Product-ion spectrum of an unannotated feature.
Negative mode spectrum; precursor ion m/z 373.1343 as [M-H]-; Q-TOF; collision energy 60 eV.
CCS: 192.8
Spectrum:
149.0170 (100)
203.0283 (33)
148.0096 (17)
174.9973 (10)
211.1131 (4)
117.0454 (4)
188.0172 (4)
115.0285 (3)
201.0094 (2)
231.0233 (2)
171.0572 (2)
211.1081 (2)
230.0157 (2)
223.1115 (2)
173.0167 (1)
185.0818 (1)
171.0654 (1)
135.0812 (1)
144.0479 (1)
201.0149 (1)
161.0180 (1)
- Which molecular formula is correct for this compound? C18H22N4O3S
- SMILES: O=C(Nc1ccc2scnc2c1)C1CC(=O)N(CCN2CCOCC2)C1
